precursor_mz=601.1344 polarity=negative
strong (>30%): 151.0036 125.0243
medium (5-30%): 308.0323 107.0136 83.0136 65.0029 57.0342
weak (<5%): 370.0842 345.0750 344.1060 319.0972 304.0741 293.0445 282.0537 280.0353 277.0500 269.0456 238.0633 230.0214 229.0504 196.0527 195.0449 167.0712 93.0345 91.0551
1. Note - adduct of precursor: [M+HCOO]-
2. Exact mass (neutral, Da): 556.1369
3. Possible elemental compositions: C31H24O10 (-1.3 ppm), C18H31F3N2O10S2 (-1.8 ppm), C15H27ClF2N6O12 (+3.3 ppm), C30H22F2N4O3S (-3.4 ppm), C23H27F6N2O3PS (-4.0 ppm); 364 CHNOPSFCl formulas within 5 ppm
4. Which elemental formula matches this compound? C31H24O10
5. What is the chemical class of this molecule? Biflavonoids and polyflavonoids
6. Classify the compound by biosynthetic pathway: Shikimates and Phenylpropanoids; Flavonoids
7. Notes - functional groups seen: ketone, phenol, methoxy, benzene ring
8. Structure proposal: COc1ccc(C2Oc3cc(O)cc(O)c3C(=O)C2C2C(=O)c3c(O)cc(O)cc3OC2c2ccc(O)cc2)cc1
9. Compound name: Sikokianin C
10. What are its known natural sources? Wikstroemia indica, Wikstroemia sikokiana, Stellera chamaejasme
11. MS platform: Orbitrap ID-X
12. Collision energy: NCE 60
